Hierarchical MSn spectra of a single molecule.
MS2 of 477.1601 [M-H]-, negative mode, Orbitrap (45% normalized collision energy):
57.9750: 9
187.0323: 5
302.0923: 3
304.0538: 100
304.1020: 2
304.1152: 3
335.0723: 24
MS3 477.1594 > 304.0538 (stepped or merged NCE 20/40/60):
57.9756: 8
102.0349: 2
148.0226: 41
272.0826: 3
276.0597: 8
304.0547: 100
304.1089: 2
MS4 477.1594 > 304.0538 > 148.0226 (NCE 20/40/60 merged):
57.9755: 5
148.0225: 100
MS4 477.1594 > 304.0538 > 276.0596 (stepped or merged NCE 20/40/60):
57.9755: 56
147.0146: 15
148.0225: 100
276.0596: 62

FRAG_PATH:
C25H25N4O4S- -(C8H15NO3)-> C17H10N3OS- -(CO)-> C16H10N3S-
{"formula": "C25H26N4O4S", "smiles": "COc1ccc(C)cc1-n1c(SCC(=O)NCC2CCCO2)nc2c([nH]c3ccccc32)c1=O"}
